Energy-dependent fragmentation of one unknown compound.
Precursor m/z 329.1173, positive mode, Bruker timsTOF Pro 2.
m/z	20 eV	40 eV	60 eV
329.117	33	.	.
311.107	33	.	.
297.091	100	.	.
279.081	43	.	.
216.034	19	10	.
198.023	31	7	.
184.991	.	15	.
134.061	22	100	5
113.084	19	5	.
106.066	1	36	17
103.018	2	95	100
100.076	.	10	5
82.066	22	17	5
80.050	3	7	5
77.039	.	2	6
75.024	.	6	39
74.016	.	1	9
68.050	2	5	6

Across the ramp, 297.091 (C13H17N2O4S+) is the base peak at the low end and 103.018 (C7H3O+) at the high end.
ADDUCT: [M+H]+
FORMULA: C14H20N2O5S
SMILES: CNC(=O)c1ccc(S(=O)(=O)N2CC(OC)CC2CO)cc1
